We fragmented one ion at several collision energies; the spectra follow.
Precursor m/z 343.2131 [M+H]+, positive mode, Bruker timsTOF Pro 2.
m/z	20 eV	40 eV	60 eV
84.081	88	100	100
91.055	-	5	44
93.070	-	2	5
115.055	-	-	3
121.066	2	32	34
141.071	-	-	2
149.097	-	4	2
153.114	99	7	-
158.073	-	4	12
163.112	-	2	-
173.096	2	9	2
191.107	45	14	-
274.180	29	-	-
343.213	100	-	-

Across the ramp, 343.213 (C19H27N4O2+) is the base peak at the low end and 84.081 (C5H10N+) at the high end.
Question: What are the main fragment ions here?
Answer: 274.180 C17H24NO2+, 191.107 C12H15O2+, 153.114 C7H13N4+, 121.066 C8H9O+, 91.055 C7H7+, 84.081 C5H10N+
Question: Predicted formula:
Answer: C19H26N4O2
Question: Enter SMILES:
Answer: COc1ccccc1CC(C)CC(=O)N1CCCC(n2cncn2)C1
